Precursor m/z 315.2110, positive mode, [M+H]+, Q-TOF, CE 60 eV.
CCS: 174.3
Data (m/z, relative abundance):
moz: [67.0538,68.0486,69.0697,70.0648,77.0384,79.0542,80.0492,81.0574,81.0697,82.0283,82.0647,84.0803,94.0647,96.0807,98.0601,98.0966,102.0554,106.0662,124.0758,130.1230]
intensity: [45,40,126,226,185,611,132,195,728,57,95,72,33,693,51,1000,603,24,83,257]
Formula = C16H30N2O2S
Smiles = CCSC1CCCC(NC(=O)N2CCCC(COC)C2)C1
